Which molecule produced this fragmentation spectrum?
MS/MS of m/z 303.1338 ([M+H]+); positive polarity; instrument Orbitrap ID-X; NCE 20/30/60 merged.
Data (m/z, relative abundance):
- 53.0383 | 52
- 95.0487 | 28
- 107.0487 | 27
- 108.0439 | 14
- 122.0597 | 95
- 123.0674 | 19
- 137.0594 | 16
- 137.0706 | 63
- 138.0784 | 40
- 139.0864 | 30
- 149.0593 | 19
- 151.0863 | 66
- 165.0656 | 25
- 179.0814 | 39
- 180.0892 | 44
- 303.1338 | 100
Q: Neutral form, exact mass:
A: 302.1267
Q: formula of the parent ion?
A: C16H19N2O4+
Q: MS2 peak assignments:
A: 180.0892 C9H12N2O2+, 151.0863 C8H11N2O+, 137.0706 C7H9N2O+, 122.0597 C7H8NO+, 53.0383 C4H5+
Q: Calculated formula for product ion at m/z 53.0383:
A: C4H5+
Q: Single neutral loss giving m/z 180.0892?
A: C7H7O2
Q: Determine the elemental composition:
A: C16H18N2O4
Q: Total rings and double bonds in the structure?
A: 9
Q: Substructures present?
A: amide, methoxy, benzene ring, furan
Q: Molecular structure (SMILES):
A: COc1ccc(OCC(=O)NN=C(C)c2ccc(C)o2)cc1
